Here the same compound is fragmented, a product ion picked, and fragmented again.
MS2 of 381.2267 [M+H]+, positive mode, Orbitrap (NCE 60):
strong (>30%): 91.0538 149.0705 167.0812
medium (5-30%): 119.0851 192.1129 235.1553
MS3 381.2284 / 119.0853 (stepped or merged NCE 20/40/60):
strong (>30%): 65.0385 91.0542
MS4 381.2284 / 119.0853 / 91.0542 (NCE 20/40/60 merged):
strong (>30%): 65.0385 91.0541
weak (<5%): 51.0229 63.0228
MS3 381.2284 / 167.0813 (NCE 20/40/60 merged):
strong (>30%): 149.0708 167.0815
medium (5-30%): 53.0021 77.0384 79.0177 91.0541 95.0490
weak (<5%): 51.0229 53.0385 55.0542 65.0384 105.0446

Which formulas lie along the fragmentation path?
C22H29N4O2+, minus C13H18N4O2 gives C9H11+, minus C2H4 gives C7H7+
1. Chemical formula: C22H28N4O2
2. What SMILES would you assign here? CCC(C(=O)N1CCN(C(=O)c2cc3n(n2)CCCC3)CC1)c1ccccc1
